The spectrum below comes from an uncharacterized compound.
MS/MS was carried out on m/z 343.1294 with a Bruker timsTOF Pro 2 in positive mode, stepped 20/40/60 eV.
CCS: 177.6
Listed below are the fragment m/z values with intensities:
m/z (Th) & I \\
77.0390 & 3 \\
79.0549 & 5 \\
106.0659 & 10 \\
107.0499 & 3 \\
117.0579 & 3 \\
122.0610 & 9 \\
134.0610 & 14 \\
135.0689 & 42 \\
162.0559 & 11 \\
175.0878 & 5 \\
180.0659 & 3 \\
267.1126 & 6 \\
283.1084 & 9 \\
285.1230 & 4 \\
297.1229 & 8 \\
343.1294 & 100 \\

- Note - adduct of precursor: [M+H]+
- Give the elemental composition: C18H18N2O5
- Assigned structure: CN(C(=O)c1cc(C2CC2)[nH]c(=O)c1)c1ccc(OCC(=O)O)cc1
- Which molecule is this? 2-[4-(N-methyl-6-cyclopropyl-2-oxo-1,2-dihydropyridine-4-amido)phenoxy]acetic acid
